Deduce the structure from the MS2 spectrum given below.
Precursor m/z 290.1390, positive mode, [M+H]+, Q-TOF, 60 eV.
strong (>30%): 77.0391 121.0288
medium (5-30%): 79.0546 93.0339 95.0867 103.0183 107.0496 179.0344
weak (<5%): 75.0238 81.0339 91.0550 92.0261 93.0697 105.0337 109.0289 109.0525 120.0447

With [M+H]+ as the ion type, we get M = 290.1390 - 1.0073 = 289.1317.
Considering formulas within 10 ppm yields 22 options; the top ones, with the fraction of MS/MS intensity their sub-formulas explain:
C16H19NO4 +1.1 ppm, 94%
C10H20N5O3P +4.7 ppm, 85%
C9H16FN7O3 +6.4 ppm, 85%
Best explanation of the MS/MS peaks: C16H19NO4 (+1.1 ppm, RDBE 8).
Product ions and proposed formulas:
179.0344 C9H7O4+, loss of C7H13N
121.0288 C7H5O2+, loss of C9H15NO2
107.0496 C7H7O+, loss of C9H13NO3
103.0183 C7H3O+, loss of C9H17NO3
95.0867 C7H11+, loss of C9H9NO4
93.0339 C6H5O+, loss of C10H15NO3
77.0391 C6H5+, loss of C10H15NO4; phenyl
Structure: CC1(NC(=O)c2ccc(OCC(=O)O)cc2)CC=CCC1 (C16H19NO4).
